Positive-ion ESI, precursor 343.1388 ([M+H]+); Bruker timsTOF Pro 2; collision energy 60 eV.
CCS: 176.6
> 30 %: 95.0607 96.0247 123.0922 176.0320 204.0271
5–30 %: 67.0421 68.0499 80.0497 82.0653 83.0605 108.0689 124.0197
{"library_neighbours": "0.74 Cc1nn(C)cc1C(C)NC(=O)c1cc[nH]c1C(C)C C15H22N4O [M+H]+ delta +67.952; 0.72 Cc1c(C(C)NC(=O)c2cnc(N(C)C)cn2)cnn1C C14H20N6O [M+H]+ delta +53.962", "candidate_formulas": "C12H18F4N4O3 (+0.1 ppm), C14H22ClF3N2O2 (-1.9 ppm), C15H17F3N4O2 (+3.4 ppm), C13H28ClN2O2PS (+5.1 ppm), C12H18N6O6 (+8.0 ppm); 66 CHNOPSFCl formulas within 10 ppm", "formula": "C15H17F3N4O2", "fragments": "204.0271 C8H5F3NO2+, 176.0320 C7H5F3NO+, 123.0922 C7H11N2+, 95.0607 C5H7N2+, 82.0653 C5H8N+", "smiles": "CCc1nn(C)cc1CNC(=O)c1cccnc1OCC(F)(F)F"}
